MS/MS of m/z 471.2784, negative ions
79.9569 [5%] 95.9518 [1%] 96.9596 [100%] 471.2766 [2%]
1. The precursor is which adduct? [M-H]-
2. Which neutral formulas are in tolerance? C25H44O6S (-0.4 ppm), C20H45ClN4O4S (+1.4 ppm), C18H36N10O5 (-2.8 ppm); 55 CHNOPSFCl formulas within 5 ppm
3. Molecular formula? C25H44O6S
4. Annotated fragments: 96.9596 HO4S-, 79.9569 O3S-
5. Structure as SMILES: C(COS(=O)(=O)O)C(C)C1CCC2C3C(O)C(CC)C4CC(O)CCC4(C)C3CCC12C
6. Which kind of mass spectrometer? Orbitrap ID-X
7. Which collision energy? 75% (normalized)
